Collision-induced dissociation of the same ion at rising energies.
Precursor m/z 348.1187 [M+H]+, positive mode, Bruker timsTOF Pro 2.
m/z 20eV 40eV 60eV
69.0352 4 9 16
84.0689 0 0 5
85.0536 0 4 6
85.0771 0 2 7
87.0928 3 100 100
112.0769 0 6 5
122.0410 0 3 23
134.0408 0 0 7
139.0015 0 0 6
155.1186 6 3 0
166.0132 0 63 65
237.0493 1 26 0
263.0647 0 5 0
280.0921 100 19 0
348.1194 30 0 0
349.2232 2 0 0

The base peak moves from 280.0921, C13H15FN3OS+, at the lowest energy to 87.0928, C4H11N2+, at the highest.
{"formula": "C17H18FN3O2S", "smiles": "N#Cc1ccc(SCC(=O)N2CCN(C(=O)C3CC3)CC2)c(F)c1"}
